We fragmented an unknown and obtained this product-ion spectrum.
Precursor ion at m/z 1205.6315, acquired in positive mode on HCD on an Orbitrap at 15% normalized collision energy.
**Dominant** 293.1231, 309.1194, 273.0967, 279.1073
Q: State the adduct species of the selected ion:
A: [M+H]+
Q: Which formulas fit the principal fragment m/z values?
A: 309.1194 C12H21O9+, 293.1231 C12H21O8+, 279.1073 C11H19O8+, 273.0967 C12H17O7+
Q: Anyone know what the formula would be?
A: C59H96O25
Q: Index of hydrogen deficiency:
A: 12
Q: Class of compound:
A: Lipids and lipid-like molecules > Prenol lipids
Q: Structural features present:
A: ester, alcohol, glycoside
Q: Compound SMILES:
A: CC1OC(OC2C(CO)OC(OCC3OC(OC(=O)C45CCC(C)(C)CC4C4=CCC6C7(C)CCC(OC8OCC(O)C(O)C8OC8OC(C)C(O)C(O)C8O)C(C)(C)C7CCC6(C)C4(C)CC5)C(O)C(O)C3O)C(O)C2O)C(O)C(O)C1O
Q: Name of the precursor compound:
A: Hederasaponin B
Q: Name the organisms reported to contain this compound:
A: Hedera helix, Eleutherococcus senticosus, among others
